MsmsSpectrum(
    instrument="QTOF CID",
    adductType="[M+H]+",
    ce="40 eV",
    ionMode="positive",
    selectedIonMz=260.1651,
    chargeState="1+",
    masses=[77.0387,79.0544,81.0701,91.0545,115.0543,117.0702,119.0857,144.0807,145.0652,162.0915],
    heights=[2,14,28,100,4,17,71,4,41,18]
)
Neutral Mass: 259.1572
Diagnostic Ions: 91.0545 = benzyl/tropylium; 77.0387 = phenyl
Formula: C16H21NO2
Smiles: O=C(NC1CCC(O)CC1)c1ccc2c(c1)CCC2
